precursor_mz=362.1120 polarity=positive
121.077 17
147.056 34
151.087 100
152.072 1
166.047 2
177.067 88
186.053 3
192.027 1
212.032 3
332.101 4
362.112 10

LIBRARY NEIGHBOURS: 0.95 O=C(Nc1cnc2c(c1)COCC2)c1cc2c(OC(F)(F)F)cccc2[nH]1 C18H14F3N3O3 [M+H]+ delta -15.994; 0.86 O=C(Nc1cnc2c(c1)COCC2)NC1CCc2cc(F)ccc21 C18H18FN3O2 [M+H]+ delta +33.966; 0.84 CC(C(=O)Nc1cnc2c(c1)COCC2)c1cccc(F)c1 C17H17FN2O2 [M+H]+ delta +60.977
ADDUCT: [M+H]+
FORMULA: C18H14F3N3O2
PRECURSOR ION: C18H15F3N3O2+
FRAGMENTS: 332.101 C17H13F3N3O+, 186.053 C9H7F3N+, 177.067 C9H9N2O2+
NEUTRAL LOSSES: CH2O (formaldehyde) to 332.101
SMILES: O=C(Nc1cnc2c(c1)COCC2)c1cc2ccc(C(F)(F)F)cc2[nH]1
INSTRUMENT: Bruker timsTOF Pro 2
COLLISION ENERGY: 40 eV
CCS: 190.2
